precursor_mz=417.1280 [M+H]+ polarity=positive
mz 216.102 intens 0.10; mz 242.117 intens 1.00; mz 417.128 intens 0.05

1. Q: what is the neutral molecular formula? C21H21FN2O4S
2. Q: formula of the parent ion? C21H22FN2O4S+
3. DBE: 12
4. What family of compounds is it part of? Carbazoles
5. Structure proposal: O=C(O)CCn1c2c(c3ccccc31)CC(NS(=O)(=O)c1ccc(F)cc1)CC2
6. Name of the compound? Ramatroban
7. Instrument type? Orbitrap ID-X
8. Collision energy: NCE 20%
